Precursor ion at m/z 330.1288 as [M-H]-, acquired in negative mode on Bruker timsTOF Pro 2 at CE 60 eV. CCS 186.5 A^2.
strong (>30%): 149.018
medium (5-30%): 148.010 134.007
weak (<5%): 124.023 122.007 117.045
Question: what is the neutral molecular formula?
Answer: C17H21N3O2S
Question: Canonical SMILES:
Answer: O=C(CC1CCCCC1)NCC(=O)Nc1nc2ccccc2s1
